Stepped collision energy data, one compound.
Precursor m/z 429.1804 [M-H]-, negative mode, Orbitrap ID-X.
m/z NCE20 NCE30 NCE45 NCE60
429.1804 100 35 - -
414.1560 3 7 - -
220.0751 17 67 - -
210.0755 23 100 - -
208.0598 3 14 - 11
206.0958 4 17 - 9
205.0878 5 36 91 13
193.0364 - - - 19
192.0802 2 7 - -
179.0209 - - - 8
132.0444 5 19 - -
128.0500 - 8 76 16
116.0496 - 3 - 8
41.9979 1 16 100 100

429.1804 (C26H25N2O4-) is most intense at low collision energy but is overtaken by 41.9979 (CNO-) at high collision energy.
{"fragments": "210.0755 C10H12NO4-; 208.0598 C10H10NO4-; 206.0958 C15H12N-; 193.0364 C9H7NO4-; 132.0444 C8H6NO-; 128.0500 C9H6N-; 41.9979 CNO-", "formula": "C26H26N2O4", "class": "Organoheterocyclic compounds / Indoles and derivatives", "smiles": "COc1cc(C(=O)NCC(c2ccccc2)c2c[nH]c3ccccc23)cc(OC)c1OC"}
